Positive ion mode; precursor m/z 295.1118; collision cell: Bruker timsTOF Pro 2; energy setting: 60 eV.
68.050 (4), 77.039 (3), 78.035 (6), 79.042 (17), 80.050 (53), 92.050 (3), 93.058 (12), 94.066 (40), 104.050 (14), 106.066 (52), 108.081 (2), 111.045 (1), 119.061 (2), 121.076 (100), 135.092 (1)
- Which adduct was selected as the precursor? [M+H]+
- Neutral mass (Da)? 294.1038
- Neutral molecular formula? C14H18N2O3S
- Anyone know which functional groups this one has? sulfonamide; pyridine; furan
- 2D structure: Cc1cc(S(=O)(=O)N(C)C(C)c2cccnc2)c(C)o1
